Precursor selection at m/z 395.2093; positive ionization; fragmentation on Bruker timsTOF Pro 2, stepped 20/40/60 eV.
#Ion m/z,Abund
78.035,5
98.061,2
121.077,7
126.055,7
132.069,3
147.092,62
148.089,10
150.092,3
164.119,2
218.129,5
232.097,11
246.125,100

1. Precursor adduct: [M+H]+
2. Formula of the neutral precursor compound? C22H26N4O3
3. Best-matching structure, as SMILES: O=C(CCC(=O)N1CCCc2cccc(O)c21)N1CCN(c2ccccn2)CC1
